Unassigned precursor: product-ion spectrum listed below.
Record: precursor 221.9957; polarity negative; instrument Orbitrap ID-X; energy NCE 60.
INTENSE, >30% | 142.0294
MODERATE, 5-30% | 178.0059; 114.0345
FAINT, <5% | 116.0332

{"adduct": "[M-H]-", "neutral_mass": "223.0036", "precursor_ion": "C10H5ClNO3-", "fragments": "178.0059 C9H5ClNO-, 142.0294 C9H4NO-, 114.0345 C8H4N-", "neutral_losses": "CO2 (carbon dioxide) to 178.0059", "formula": "C10H6ClNO3", "rdbe": "8", "class": "Quinolines and derivatives / Quinoline carboxylic acids", "groups": "carboxylic acid; benzene ring; pyridine; aryl chloride", "smiles": "O=C(O)c1cc(=O)c2ccc(Cl)cc2[nH]1", "name": "7-Chlorokynurenic acid"}
